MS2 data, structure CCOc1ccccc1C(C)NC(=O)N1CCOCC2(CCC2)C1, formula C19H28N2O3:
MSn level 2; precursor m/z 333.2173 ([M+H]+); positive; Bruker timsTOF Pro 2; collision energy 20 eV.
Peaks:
Major | 149.0967
Moderate | 121.0652	142.1233	168.1026	185.1292
Minor | 81.0702	211.1446	333.2174
CCS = 180.3
